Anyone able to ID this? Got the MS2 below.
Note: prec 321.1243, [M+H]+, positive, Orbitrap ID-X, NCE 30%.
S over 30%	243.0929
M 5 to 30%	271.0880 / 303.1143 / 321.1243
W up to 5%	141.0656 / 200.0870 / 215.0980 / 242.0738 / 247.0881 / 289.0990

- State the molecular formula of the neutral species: C16H17FN2O4
- What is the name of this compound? methyl 4-(3-fluorophenyl)-3,6-dihydroxy-6-methyl-4,5,6,7-tetrahydro-1H-indazole-5-carboxylate
- SMILES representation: COC(=O)C1C(c2cccc(F)c2)c2c([nH][nH]c2=O)CC1(C)O
